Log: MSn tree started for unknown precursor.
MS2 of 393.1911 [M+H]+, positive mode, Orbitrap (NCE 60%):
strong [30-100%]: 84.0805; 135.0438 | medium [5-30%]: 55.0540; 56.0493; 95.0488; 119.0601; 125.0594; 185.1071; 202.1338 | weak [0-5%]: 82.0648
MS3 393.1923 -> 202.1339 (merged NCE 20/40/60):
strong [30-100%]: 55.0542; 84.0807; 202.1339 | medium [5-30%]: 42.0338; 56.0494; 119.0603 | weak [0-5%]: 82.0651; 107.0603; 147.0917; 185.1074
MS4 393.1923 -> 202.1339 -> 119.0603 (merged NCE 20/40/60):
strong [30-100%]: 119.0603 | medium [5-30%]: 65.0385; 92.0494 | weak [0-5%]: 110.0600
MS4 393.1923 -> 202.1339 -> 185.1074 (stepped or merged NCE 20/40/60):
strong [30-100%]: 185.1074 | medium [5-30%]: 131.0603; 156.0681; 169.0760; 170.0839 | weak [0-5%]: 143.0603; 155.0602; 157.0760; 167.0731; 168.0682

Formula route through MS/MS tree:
C22H25N4O3+ -(C10H9NO3)-> C12H16N3+ -(C5H9N)-> C7H7N2+
C22H25N4O3+ -(C10H9NO3)-> C12H16N3+ -(H3N)-> C12H13N2+
{"formula": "C22H24N4O3", "smiles": "COc1cccc(C(=O)NCC(=O)N2CCC(c3c[nH]c4ncccc34)CC2)c1"}
